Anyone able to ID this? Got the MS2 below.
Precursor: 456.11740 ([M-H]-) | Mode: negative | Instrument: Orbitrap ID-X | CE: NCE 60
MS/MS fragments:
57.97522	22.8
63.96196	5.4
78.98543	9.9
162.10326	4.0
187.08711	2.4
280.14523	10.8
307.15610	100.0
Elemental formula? C21H23N5O3S2. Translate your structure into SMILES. O=C(c1ccc(NC2=NC3CS(=O)(=O)CC3S2)cc1)N1CCN(c2ccccn2)CC1.
